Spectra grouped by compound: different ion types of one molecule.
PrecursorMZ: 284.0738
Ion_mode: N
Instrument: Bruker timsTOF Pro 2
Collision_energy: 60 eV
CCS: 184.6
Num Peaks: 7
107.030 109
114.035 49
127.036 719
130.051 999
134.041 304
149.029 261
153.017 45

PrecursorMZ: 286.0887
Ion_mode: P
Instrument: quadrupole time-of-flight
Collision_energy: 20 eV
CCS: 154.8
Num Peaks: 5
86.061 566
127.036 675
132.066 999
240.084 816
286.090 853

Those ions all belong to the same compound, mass 285.0811 from 284.0738 as [M-H]-; 285.0814 from 286.0887 as [M+H]+.
1. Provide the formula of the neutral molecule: C13H13F2NO4
2. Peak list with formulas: from the [M-H]- precursor, 153.017 C8H3F2O-, 134.041 C8H5FN-, 130.051 C5H8NO3-, 127.036 C7H5F2-, 107.030 C7H4F-
3. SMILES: O=C(O)C1CN(C(=O)Cc2c(F)cccc2F)CCO1
